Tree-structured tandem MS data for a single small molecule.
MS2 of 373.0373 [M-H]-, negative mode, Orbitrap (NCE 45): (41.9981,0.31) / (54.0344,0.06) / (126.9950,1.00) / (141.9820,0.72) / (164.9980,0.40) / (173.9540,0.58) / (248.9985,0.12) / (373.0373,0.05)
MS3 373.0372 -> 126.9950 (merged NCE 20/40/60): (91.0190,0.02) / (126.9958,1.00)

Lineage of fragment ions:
C13H14ClN4O5S- -(C7H10N4O4S)-> C6H4ClO-
Which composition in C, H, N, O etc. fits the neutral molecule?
C13H15ClN4O5S
Structure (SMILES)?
Clc1ccc(OCCOC)c(S(=O)(=O)NC(=O)c2cnnn2C)c1
